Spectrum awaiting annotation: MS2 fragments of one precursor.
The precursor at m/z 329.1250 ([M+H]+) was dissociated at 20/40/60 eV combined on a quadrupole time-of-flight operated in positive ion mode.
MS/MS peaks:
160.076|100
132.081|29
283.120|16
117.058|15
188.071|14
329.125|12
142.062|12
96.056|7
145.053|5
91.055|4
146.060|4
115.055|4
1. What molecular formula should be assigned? C16H16N4O4
2. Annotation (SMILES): CN1C(=O)CC(C(=O)Nc2ccn(CC(=O)O)n2)c2ccccc21
